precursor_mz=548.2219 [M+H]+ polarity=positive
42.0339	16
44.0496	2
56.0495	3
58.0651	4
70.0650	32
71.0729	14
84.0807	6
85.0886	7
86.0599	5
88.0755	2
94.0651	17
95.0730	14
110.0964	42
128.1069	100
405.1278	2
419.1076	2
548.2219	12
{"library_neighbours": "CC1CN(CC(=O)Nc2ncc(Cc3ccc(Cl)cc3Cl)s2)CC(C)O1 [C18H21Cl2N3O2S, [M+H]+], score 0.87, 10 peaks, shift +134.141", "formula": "C30H33N3O5S", "smiles": "CC1CN(CC(=O)Nc2ccc3c(c2)Cc2cccc(-c4cc(=O)cc(N5CCOCC5)o4)c2S3)CC(C)O1", "instrument": "Orbitrap ID-X, MSn scans merged into one pseudo-MS2", "collision_energy": "NCE 20/40/60 merged"}
